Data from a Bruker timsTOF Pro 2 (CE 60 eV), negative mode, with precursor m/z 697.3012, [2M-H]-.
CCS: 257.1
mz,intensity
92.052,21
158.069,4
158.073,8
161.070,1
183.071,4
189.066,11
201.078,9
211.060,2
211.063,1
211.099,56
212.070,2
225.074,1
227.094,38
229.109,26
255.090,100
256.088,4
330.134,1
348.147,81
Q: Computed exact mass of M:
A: 349.1539
Q: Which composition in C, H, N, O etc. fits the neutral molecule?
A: C19H19N5O2
Q: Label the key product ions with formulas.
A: 348.147 C19H18N5O2-, 255.090 C13H11N4O2-, 211.099 C12H11N4-
Q: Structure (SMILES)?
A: Cc1nc(-c2cccc(C(=O)NC(C)C(=O)Nc3ccccc3)c2)n[nH]1
Q: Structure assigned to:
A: 2-{[3-(5-methyl-1H-1,2,4-triazol-3-yl)phenyl]formamido}-N-phenylpropanamide
